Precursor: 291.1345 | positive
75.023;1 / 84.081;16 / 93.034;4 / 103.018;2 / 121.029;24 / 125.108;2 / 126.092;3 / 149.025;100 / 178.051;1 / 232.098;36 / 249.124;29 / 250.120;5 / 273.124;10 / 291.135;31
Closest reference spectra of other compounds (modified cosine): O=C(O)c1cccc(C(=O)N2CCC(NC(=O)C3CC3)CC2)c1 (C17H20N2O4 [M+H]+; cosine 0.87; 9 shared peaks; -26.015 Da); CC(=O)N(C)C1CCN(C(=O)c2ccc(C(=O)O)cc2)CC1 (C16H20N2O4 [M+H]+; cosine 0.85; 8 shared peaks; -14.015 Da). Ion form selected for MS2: [M+H]+. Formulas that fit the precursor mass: C15H18N2O4 (+2.0 ppm), C12H19FN2O5 (-2.0 ppm), C13H20F2N2OS (+2.7 ppm), C9H20F2N2O6 (-5.9 ppm), C15H19ClN4 (-9.0 ppm); 28 CHNOPSFCl formulas within 10 ppm. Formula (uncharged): C15H18N2O4. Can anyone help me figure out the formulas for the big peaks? 249.124 C13H17N2O3+, 232.098 C13H14NO3+, 149.025 C8H5O3+. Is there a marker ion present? 84.081 = tetrahydropyridinium (piperidine type). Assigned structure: CC(=O)NC1CCCN(C(=O)c2ccc(C(=O)O)cc2)C1. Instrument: Bruker timsTOF Pro 2. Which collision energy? stepped 20/40/60 eV. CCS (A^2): 168.1.
